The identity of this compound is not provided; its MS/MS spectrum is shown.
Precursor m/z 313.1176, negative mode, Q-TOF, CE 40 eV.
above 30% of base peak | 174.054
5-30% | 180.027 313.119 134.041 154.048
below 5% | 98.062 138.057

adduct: [M-H]-
neutral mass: 314.1242
precursor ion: C15H16F3N2O2-
fragments: 180.027 C9H4F2NO-, 174.054 C8H7F3N-, 134.041 C8H5FN-
formula: C15H17F3N2O2
rdbe: 7
groups: amide; lactam; benzene ring; trifluoromethyl
smiles: O=C(CN1CCCCC1=O)Nc1cccc(CC(F)(F)F)c1
